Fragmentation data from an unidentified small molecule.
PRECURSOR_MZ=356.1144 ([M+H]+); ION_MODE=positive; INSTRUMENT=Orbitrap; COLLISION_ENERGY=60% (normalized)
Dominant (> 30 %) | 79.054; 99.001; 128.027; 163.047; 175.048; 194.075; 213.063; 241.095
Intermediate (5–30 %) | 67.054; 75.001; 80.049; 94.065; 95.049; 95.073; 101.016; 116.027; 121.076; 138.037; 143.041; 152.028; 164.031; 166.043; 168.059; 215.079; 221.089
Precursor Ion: C15H17F3N5S+
Fragments: 241.095 C12H12F3N2+, 194.075 C9H12N3S+, 128.027 C4H6N3S+, 99.001 C3H3N2S+, 79.054 C6H7+
Formula: C15H16F3N5S
Smiles: FC(F)(F)c1ccc(N2CC3CCN(c4nnc(C)s4)C3C2)nc1
